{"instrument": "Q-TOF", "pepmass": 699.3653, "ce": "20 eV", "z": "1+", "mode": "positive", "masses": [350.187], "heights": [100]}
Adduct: [2M+H]+
Neutral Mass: 349.1790
Formula: C21H23N3O2
Fragments: 350.187 C21H24N3O2+
